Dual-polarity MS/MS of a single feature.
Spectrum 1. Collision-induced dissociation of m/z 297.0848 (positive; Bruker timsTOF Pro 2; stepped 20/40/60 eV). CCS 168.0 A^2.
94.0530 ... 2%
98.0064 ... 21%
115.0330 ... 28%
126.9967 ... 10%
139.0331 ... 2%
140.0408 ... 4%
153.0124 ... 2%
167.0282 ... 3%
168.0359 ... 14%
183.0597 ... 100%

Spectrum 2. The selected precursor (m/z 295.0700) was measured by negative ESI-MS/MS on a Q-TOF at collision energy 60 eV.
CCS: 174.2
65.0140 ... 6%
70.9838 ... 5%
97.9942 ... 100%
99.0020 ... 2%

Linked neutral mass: 296.0775 from 297.0848 as [M+H]+; 296.0773 from 295.0700 as [M-H]-
Formula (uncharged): C12H16N4OS2
Which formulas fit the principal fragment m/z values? from the [M+H]+ precursor, 183.0597 C8H11N2OS+; 168.0359 C7H8N2OS+; 126.9967 C4H3N2OS+; 115.0330 C4H7N2S+; 98.0064 C4H4NS+
2D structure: CC(C)(C)c1cnc(NC(=O)NCc2nccs2)s1
